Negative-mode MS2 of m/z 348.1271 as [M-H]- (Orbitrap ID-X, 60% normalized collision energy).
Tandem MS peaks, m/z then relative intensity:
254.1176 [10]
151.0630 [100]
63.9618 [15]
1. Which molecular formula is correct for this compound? C18H23NO4S
2. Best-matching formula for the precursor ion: C18H22NO4S-
3. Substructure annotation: methoxy; aniline nitrogen; sulfonamide; benzene ring
4. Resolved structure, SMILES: O=S(=O)(Nc1cc(OC)cc(OC)c1)c1c(C)c(C)cc(C)c1C
5. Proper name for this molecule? N-(3,5-dimethoxyphenyl)-2,3,5,6-tetramethylbenzenesulfonamide
